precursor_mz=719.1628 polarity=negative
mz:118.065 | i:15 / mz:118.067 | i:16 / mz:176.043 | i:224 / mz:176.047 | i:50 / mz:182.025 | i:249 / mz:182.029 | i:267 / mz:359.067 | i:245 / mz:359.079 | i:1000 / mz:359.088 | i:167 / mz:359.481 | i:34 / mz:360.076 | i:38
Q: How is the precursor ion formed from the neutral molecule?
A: [2M-H]-
Q: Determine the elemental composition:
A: C14H15F3N4O2S
Q: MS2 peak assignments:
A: 359.079 C14H14F3N4O2S-; 176.043 C6H5F3N3-
Q: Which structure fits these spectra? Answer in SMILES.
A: CC(c1ccc(S(N)(=O)=O)cc1)N(C)c1nccc(C(F)(F)F)n1
Q: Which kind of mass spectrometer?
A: Bruker timsTOF Pro 2
Q: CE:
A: 60 eV
Q: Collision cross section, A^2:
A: 259.4
